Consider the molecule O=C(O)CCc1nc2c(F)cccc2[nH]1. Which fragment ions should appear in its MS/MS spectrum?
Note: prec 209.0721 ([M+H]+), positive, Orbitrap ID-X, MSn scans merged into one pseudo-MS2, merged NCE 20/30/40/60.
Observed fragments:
strong (>30%): 83.0290 / 149.0509 [C8H6FN2+] / 163.0665 [C9H8FN2+] / 191.0614 [C10H8FN2O+]
medium (5-30%): 57.0135 / 63.0229 / 75.0229 / 89.0385 / 102.0338 [C7H4N+] / 110.0400 / 116.0494 [C8H6N+] / 122.0400 / 129.0446 [C8H5N2+] / 142.0525 [C9H6N2+] / 143.0603 [C9H7N2+] / 209.0721 [C10H10FN2O2+]
